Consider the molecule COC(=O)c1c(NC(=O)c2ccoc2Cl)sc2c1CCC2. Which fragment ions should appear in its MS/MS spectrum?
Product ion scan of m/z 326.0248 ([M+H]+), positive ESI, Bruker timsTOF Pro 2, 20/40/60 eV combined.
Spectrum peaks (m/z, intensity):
326.0241|10 C14H13ClNO4S+;296.9953|3 C13H10ClO4S+;293.9992|58 C13H9ClNO3S+;192.0097|3;128.9742|100 C5H2ClO2+;100.9795|4 C4H2ClO+;86.9634|13;72.9842|9 C3H2Cl+
Ion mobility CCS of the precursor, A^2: 165.9
